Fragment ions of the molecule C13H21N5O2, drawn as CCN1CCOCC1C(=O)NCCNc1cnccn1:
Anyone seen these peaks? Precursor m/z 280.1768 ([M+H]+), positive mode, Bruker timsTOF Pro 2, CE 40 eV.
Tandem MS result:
+++ (>30%): 114.092 [C6H12NO+] | ++ (5-30%): 84.081 [C5H10N+] 86.097 [C5H12N+]
CCS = 165.8
